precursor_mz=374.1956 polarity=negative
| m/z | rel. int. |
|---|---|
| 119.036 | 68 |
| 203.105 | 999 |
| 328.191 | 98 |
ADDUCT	[M+HCOO]-
NEUTRAL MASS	329.1964
FORMULA	C16H23N7O
SMILES	n1ncn2nc(N3CCN(C(=O)NC4CCCCC4)CC3)ccc12
INSTRUMENT	Bruker timsTOF Pro 2
COLLISION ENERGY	20/40/60 eV combined
CCS	197.8
